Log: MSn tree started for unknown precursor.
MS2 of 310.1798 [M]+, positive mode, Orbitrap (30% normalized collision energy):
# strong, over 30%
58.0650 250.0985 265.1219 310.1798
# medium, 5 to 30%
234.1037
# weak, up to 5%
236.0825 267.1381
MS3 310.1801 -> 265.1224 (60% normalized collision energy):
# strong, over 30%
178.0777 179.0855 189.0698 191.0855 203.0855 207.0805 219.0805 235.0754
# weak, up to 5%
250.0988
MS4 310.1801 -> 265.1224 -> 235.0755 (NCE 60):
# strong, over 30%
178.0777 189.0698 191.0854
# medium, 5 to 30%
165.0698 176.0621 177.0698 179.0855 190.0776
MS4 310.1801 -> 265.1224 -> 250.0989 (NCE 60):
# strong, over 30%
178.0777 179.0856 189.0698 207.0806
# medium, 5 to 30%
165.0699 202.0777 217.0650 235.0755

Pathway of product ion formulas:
C20H24NO2+ -(C2H7N)-> C18H17O2+ -(C2H6)-> C16H11O2+
C20H24NO2+ -(C2H7N)-> C18H17O2+ -(CH3)-> C17H14O2+
Best-fit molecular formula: C20H24NO2+. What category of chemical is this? Aporphines. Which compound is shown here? N-Methylnuciferine. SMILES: COc1cc2c3c(c1OC)-c1ccccc1CC3[N+](C)(C)CC2.
